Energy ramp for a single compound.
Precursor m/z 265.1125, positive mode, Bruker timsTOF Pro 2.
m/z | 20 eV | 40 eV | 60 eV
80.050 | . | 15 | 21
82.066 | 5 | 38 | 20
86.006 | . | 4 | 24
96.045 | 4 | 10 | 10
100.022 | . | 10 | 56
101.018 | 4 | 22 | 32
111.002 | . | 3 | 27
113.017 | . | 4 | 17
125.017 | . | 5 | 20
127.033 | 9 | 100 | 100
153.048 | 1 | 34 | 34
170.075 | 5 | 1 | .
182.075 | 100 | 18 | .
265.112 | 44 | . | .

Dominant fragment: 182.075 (C8H12N3S+) at low energy, 127.033 (C5H7N2S+) at high energy.
ADDUCT: [M+H]+
FRAGMENTS: 182.075 C8H12N3S+; 153.048 C7H9N2S+; 127.033 C5H7N2S+; 125.017 C5H5N2S+; 113.017 C4H5N2S+; 111.002 C4H3N2S+; 101.018 C3H5N2S+; 96.045 C5H6NO+
FORMULA: C12H16N4OS
SMILES: o1c(C)cnc1CN1CCN(c2nccs2)CC1
NAME: 1-[(5-methyl-1,3-oxazol-2-yl)methyl]-4-(1,3-thiazol-2-yl)piperazine
